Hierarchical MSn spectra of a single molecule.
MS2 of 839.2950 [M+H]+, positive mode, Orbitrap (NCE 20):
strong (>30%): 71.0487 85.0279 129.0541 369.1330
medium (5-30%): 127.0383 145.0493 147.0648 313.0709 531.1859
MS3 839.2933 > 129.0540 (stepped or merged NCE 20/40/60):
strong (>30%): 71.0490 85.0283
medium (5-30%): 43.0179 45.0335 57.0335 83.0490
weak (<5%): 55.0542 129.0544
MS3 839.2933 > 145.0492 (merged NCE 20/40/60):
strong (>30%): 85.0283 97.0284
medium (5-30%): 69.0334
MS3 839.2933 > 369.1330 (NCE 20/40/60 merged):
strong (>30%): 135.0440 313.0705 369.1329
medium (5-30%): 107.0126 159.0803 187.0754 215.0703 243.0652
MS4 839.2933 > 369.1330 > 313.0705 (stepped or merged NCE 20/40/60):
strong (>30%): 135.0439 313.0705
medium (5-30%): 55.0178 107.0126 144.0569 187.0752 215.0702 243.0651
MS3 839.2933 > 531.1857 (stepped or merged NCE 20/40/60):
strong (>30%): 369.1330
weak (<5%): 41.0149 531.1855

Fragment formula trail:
C39H51O20+ -(C33H42O17)-> C6H9O3+
C39H51O20+ -(C33H42O16)-> C6H9O4+
C39H51O20+ -(C18H30O14)-> C21H21O6+ -(C4H8)-> C17H13O6+
C39H51O20+ -(C12H20O9)-> C27H31O11+
{"formula": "C39H50O20", "np_class": "Shikimates and Phenylpropanoids > Flavonoids > Flavonols", "smiles": "OC1C(CO)OC(OC2C(Oc3c(-c4ccc(OC)cc4)oc4c(CC=C(C)C)c(OC5OC(CO)C(O)C(O)C5O)cc(O)c4c3=O)OC(C)C(O)C2O)C(O)C1O", "name": "Epimedin A"}
